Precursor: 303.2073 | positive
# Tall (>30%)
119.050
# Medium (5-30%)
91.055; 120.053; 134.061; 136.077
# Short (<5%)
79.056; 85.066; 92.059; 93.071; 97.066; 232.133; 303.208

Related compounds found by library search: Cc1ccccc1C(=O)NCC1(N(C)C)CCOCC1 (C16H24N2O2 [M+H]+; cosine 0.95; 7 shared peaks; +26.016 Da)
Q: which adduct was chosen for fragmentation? [M+H]+
Candidate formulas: C18H26N2O2 (+2.0 ppm), C13H27ClN6 (+4.8 ppm), C15H30N2O2S (-9.2 ppm); 10 CHNOPSFCl formulas within 10 ppm
Give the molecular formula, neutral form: C18H26N2O2
Fragment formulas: 136.077 C8H10NO+, 134.061 C8H8NO+, 119.050 C8H7O+, 91.055 C7H7+
List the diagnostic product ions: 91.055 = benzyl/tropylium
Detected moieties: amide, tertiary amine, benzene ring, pyrrolidine
Q: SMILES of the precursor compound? C(=O)(NCC1CCCCO1)c1cccc(CN2CCCC2)c1
Which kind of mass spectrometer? Bruker timsTOF Pro 2
Collision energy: 40 eV
CCS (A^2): 188.8
